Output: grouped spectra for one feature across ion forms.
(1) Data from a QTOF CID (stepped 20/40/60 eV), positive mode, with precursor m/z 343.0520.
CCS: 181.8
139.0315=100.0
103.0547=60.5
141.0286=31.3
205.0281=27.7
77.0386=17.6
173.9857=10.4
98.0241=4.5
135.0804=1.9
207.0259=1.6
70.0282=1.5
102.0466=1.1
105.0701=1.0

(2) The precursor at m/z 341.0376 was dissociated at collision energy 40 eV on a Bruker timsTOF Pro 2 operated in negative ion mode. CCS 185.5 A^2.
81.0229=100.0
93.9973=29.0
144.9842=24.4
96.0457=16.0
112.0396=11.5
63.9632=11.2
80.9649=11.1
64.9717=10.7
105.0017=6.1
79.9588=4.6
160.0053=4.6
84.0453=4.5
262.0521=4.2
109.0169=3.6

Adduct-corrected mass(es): 342.0447 from 343.0520 as [M+H]+, 342.0449 from 341.0376 as [M-H]-.
What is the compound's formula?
C14H15ClN2O4S
Interpreted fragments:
from the [M-H]- precursor, 112.0396 C5H6NO2-; 105.0017 C3H5O2S-; 93.9973 CH4NO2S-; 64.9717 HO2S-; 63.9632 O2S-
What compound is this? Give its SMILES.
CNS(=O)(=O)c1ccc(C(=O)NC(C)c2ccc(Cl)cc2)o1
What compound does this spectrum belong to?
N-[1-(4-chlorophenyl)ethyl]-5-(methylsulfamoyl)furan-2-carboxamide
